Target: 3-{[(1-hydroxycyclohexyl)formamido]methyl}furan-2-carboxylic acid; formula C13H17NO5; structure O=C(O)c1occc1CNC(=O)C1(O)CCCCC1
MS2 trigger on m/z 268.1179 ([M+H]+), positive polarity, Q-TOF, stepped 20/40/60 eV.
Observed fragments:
mz: 125.0241 | I: 999
mz: 142.0506 | I: 499
mz: 81.0708 | I: 356
mz: 250.1081 | I: 229
mz: 109.0656 | I: 219
mz: 97.0292 | I: 132
mz: 79.0550 | I: 106
mz: 124.0400 | I: 86
mz: 168.0296 | I: 75
mz: 99.0810 | I: 60
mz: 123.0081 | I: 28
mz: 268.1189 | I: 27
mz: 206.1179 | I: 24
mz: 77.0393 | I: 23
